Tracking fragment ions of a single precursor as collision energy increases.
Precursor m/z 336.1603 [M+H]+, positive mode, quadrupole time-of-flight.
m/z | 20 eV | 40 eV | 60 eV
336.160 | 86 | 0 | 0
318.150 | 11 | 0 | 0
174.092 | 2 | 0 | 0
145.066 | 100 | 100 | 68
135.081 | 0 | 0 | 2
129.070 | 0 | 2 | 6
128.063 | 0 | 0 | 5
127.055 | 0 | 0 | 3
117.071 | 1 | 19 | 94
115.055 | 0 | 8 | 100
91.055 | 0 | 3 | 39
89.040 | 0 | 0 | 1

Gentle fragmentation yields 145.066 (C10H9O+) as the main ion, while stronger fragmentation makes 115.055 (C9H7+) the main ion.
Which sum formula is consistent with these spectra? C21H21NO3. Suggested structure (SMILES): O=C(O)C1CN(C(=O)c2ccc3c(c2)CCC3)CC1c1ccccc1. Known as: rac-(3R,4R)-1-(2,3-dihydro-1H-indene-5-carbonyl)-4-phenylpyrrolidine-3-carboxylic acid.
